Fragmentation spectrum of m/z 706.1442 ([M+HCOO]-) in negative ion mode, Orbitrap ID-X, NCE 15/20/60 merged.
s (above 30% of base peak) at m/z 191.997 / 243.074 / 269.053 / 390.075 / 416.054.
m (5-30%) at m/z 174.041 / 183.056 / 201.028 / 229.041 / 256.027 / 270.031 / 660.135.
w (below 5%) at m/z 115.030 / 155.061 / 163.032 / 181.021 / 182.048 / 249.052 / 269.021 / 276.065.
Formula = C32H23ClF3N7O4
Smiles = Clc1cc(NC(=O)c2cccnc2)ccc1-c1noc(-c2cccc(NC(=O)Nc3ccc(NC(=O)C4CC4)c(C(F)(F)F)c3)c2)n1
Name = EGFR-IN-8
